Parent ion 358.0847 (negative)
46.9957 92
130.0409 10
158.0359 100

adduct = [M-H]-
formula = C15H16F3N3O2S
groups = amide; thioether; benzene ring; trifluoromethyl
smiles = CSCC(C)(C)C(=O)Nc1ccc(-c2noc(C(F)(F)F)n2)cc1
instrument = Orbitrap ID-X
collision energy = 60% (normalized)
